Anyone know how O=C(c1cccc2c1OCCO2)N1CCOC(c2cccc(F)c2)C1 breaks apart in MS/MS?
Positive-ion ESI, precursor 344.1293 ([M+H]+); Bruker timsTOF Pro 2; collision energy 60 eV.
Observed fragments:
(77.039 0.23) [C6H5+]
(79.019 0.03)
(79.055 0.14) [C6H7+]
(91.018 0.03) [C6H3O+]
(93.034 0.04)
(107.013 1.00)
(107.050 0.19)
(121.030 0.07)
(135.045 0.11)
(137.024 0.11)
(163.040 0.69)
(165.072 0.05) [C10H10FO+]
CCS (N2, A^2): 177.5
